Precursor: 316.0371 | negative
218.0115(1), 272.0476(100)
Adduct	[M-H]-
Candidate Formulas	C12H10F3N3O2S (-0.6 ppm), C7H14ClFN5O4P (-3.8 ppm), C9H9ClF5N5 (-7.2 ppm); 73 CHNOPSFCl formulas within 10 ppm
Formula	C12H10F3N3O2S
Fragments	272.0476 C11H9F3N3S-
Rdbe	8
Smiles	Cc1sc(C=Cc2cc(C(F)(F)F)nn2C)nc1C(=O)O
Name	5-methyl-2-{2-[1-methyl-3-(trifluoromethyl)-1H-pyrazol-5-yl]ethenyl}-1,3-thiazole-4-carboxylic acid
Instrument	Bruker timsTOF Pro 2
Collision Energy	20 eV
Ccs	190.4
